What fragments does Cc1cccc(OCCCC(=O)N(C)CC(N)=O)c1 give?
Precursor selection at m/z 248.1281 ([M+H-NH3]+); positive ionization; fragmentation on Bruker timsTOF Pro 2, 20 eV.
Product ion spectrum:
69.0333 <14%>[C4H5O+] 100.0756 <4%>[C5H10NO+] 109.0651 <8%>[C7H9O+] 121.0647 <8%>[C8H9O+] 149.0966 <2%>[C10H13O+] 159.0809 <25%>[C11H11O+] 177.0916 <100%>[C11H13O2+] 248.1273 <3%>[C14H18NO3+]
CCS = 152.6
